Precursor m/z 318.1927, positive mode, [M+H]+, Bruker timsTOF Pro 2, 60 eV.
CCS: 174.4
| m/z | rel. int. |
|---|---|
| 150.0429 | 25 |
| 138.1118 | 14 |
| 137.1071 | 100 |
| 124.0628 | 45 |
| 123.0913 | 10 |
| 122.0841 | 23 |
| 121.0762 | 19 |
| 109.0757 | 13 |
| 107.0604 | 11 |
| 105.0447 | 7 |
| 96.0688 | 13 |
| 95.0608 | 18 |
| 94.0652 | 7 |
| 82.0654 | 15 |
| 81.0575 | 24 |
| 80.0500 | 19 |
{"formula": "C16H23N5O2", "smiles": "COc1ncc(C)cc1NC(=O)NCCc1c(C)nn(C)c1C"}
